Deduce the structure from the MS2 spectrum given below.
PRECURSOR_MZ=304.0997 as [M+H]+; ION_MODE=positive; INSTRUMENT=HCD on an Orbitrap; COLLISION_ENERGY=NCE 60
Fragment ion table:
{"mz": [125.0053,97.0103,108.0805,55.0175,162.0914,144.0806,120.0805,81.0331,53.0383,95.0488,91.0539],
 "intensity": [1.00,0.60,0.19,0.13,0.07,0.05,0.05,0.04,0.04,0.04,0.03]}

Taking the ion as [M+H]+, the neutral mass is 304.0997 - 1.0073 = 303.0924 Da.
Mass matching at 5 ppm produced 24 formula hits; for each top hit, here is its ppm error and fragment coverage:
C11H18ClN5OS +1.2 ppm, 100%
C16H17NO3S -1.6 ppm, 100%
C10H18N5O2PS +1.8 ppm, 100%
Result: C16H17NO3S (-1.6 ppm, RDBE 9). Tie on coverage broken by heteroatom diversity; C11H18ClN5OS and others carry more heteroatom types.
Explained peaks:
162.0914 C10H12NO+, loss of C6H6O2S
144.0806 C10H10N+, loss of C6H8O3S
125.0053 C6H5OS+, loss of C10H13NO2
120.0805 C8H10N+, loss of C8H8O3S
108.0805 C7H10N+, loss of C9H8O3S
97.0103 C5H5S+, loss of C11H13NO3
55.0175 C3H3O+, loss of C13H15NO2S
Identity: 3-(benzenesulfonyl)-N-(2-methylphenyl)propanamide, C16H17NO3S, structure C(CC(=O)Nc1ccccc1C)S(=O)(=O)c1ccccc1.
